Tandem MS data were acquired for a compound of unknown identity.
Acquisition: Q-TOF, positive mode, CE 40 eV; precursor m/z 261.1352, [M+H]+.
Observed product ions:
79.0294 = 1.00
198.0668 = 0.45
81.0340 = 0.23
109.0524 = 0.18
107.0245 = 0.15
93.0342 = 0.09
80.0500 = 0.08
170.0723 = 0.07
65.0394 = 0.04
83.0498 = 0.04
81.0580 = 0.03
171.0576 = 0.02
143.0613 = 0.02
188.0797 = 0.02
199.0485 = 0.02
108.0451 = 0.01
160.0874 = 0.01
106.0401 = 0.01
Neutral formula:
C13H16N4O2
Q: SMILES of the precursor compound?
CN(C)C(CNC(=O)c1cnccn1)c1ccco1
